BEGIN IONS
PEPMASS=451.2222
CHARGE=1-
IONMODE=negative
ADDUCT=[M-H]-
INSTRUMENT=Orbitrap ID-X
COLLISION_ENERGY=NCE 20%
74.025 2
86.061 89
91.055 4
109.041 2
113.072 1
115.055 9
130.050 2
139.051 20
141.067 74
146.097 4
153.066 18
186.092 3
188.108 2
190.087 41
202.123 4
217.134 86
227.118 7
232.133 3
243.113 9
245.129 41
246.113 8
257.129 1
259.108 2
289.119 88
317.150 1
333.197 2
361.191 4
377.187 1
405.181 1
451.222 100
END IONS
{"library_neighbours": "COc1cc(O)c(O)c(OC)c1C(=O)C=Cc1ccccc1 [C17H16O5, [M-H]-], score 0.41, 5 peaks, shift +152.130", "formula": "C26H32N2O5", "fragments": "289.119 C15H17N2O4-; 217.134 C13H17N2O-; 190.087 C11H12NO2-; 141.067 C6H9N2O2-; 86.061 C4H8NO-", "class": "Peptidomimetics / Peptoid-peptide hybrids", "smiles": "CCOC(=O)C(CCc1ccccc1)NC(C)C(=O)N(CC(=O)O)C1Cc2ccccc2C1", "name": "Delapril"}
